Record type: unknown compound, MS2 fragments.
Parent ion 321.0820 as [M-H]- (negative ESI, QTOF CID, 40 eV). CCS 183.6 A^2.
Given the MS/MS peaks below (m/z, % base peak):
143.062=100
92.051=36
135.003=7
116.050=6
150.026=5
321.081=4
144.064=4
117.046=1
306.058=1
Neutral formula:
C17H14N4OS
Please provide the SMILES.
CCc1cc(C#N)c(NC(=O)c2ccn(-c3ccccc3)n2)s1
